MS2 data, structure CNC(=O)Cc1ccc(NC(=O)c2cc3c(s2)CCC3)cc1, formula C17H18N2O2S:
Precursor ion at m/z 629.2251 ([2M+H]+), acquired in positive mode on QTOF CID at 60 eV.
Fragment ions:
High, >30%: 151.0217 284.0743. Mid, 5-30%: 125.0413 256.0805. Low, <5%: 106.0655 132.0458.
Ion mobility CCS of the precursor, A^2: 241.8
